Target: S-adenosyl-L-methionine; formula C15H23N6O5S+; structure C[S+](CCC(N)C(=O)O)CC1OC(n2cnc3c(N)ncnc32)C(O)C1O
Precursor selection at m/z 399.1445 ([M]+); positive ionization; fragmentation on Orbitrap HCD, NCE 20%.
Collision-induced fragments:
High (30-100%): 250.0935 | Mid (5-30%): 97.0283, 102.0548, 136.0617, 264.0902, 298.0970 | Low (0-5%): 145.0317, 163.0424
